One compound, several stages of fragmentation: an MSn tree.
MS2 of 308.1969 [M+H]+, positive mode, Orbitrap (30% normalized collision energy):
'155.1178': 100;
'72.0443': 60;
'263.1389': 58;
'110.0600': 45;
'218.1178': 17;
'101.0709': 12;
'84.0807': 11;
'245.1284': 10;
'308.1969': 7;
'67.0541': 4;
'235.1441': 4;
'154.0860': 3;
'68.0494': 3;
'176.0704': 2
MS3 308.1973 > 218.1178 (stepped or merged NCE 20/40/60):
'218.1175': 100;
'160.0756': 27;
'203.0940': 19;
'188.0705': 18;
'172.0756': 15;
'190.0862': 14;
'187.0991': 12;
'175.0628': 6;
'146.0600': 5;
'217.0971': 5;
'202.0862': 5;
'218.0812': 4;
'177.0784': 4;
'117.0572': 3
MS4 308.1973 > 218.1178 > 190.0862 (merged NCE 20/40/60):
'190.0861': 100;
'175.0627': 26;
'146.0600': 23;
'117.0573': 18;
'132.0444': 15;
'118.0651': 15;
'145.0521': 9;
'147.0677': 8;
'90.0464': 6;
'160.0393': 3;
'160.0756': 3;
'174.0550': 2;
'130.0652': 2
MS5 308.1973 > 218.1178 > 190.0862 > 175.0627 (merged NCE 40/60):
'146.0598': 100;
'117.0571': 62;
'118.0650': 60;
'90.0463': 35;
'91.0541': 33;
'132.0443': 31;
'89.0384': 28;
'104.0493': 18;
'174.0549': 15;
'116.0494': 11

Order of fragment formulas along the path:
C16H26N3O3+ -(C3H10N2O)-> C13H16NO2+ -(C2H4)-> C11H12NO2+ -(CH3)-> C10H9NO2+
- Best-fit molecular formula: C16H25N3O3
- What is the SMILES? COc1cc(NC2CCCN(C(=O)N(C)C)C2)cc(OC)c1
